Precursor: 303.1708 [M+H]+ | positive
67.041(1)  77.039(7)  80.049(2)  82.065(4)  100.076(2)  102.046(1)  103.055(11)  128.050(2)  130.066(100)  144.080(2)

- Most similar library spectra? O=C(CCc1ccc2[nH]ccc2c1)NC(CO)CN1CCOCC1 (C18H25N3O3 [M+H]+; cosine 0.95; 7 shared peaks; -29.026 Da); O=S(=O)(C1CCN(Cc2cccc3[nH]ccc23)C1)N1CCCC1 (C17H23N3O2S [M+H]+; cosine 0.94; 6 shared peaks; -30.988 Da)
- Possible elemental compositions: C8H24FN6O3P (+1.2 ppm), C17H22N2O3 (+1.6 ppm), C11H24F2N2O5 (-6.0 ppm), C10H19FN8O2 (+6.7 ppm); 21 CHNOPSFCl formulas within 10 ppm
- Molecular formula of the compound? C17H22N2O3
- Composition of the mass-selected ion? C17H23N2O3+
- Which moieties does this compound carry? amide; alcohol; methoxy; benzene ring; indole; pyrrolidine
- Which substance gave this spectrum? 1-[(2S,4R)-2-(hydroxymethyl)-4-methoxypyrrolidin-1-yl]-3-(1H-indol-5-yl)propan-1-one
- Canonical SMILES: COC1CC(CO)N(C(=O)CCc2ccc3[nH]ccc3c2)C1
- Which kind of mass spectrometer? Bruker timsTOF Pro 2
- Energy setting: 60 eV
- Collision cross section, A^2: 165.9
